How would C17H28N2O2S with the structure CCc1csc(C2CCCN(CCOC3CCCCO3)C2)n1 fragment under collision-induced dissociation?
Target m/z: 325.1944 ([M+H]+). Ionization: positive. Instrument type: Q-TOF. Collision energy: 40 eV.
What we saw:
strong (>30%): 85.0653 [C5H9O+] 88.0763 [C4H10NO+] 241.1372 [C12H21N2OS+]
medium (5-30%): 67.0549 [C5H7+] 110.0970 [C7H12N+] 114.0919 [C6H12NO+] 128.1072 [C7H14NO+] 140.0534 [C7H10NS+] 168.0845 [C9H14NS+] 180.0845 [C10H14NS+] 223.1266 [C12H19N2S+] 239.1215 [C12H19N2OS+]
CCS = 181.1
